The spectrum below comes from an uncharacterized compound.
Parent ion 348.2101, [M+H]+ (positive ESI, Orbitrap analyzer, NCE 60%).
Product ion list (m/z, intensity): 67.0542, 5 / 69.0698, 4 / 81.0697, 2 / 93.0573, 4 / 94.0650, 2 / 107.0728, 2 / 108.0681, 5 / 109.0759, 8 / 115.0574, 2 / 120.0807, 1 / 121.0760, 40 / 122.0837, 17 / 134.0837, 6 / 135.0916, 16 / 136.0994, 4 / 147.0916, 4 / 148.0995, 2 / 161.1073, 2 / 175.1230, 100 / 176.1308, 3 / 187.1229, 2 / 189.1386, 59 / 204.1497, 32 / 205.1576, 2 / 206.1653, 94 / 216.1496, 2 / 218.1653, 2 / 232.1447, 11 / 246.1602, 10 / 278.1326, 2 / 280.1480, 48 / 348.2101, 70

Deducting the [M+H]+ adduct from the precursor gives 348.2101 - 1.0073 = 347.2028 Da.
Neutral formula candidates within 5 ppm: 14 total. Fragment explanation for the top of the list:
C9H27F2N9OS +0.3 ppm, 81%
C19H29N3OS -0.9 ppm, 100%
C12H26FN9S +3.5 ppm, 85%
C14H24F3N7 -4.9 ppm, 84%
m/z 232.1447: C13H18N3O+ (C19H29N3OS); unassigned (C12H26FN9S).
Highest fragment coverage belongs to C19H29N3OS, which deviates by -0.9 ppm and has RDBE 7.
Annotated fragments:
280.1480 C14H22N3OS+, loss of C5H8
206.1653 C12H20N3+, loss of C7H10OS
189.1386 C12H17N2+, loss of C7H13NOS
175.1230 C11H15N2+, loss of C8H15NOS
121.0760 C7H9N2+, loss of C12H21NOS
Confirmed: Cc1cc(N2CCC(CNC(=O)CSC3CCCC3)CC2)ccn1 (C19H29N3OS).
